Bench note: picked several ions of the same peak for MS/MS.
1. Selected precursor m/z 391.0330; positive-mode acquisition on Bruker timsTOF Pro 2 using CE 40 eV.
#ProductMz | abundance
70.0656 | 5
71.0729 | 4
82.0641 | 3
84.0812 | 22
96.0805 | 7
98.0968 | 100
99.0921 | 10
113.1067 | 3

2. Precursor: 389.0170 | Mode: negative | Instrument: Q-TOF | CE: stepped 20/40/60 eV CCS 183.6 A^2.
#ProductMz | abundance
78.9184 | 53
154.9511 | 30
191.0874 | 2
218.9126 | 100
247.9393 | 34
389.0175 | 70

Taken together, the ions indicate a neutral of 390.0257 from 391.0330 as [M+H]+; 390.0243 from 389.0170 as [M-H]-.
formula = C14H19BrN2O4S
fragments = from the [M-H]- precursor, 247.9393 C7H7BrNO2S-; 218.9126 C6H4BrO2S-; 154.9511 C6H4Br-; 78.9184 Br-
smiles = CN1CCCC(N(C)S(=O)(=O)c2ccc(C(=O)O)cc2Br)C1
name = 3-bromo-4-[methyl(1-methylpiperidin-3-yl)sulfamoyl]benzoic acid
